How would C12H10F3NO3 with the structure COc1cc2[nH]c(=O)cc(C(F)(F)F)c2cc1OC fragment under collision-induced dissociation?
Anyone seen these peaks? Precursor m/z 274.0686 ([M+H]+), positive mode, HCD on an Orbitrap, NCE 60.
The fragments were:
s > 30 %:
258.0373 [C11H7F3NO3+] 230.0424 [C10H7F3NO2+] 236.0517 [C12H8F2NO2+] 213.0396 [C10H6F3NO+] 274.0688 [C12H11F3NO3+]
m 5–30 %:
212.0319 [C10H5F3NO+] 256.0580 [C12H9F3NO2+] 241.0343 [C11H6F3NO2+] 259.0450 [C11H8F3NO3+] 192.0253 [C10H4F2NO+] 201.0396 [C9H6F3NO+] 229.0346 [C10H6F3NO2+] 170.0237 [C10H4NO2+] 163.0427 245.0297 [C10H6F3NO3+]
